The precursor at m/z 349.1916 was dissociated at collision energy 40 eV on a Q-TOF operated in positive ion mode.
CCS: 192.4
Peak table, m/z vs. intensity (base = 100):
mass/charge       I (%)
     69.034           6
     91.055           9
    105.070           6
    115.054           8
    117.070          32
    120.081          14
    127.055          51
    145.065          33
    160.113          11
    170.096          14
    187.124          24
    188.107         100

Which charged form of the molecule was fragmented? [M+H]+. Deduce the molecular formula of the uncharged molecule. C22H24N2O2. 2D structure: O=C(NC(CN1CCCC1=O)c1ccccc1)C1CC1c1ccccc1.
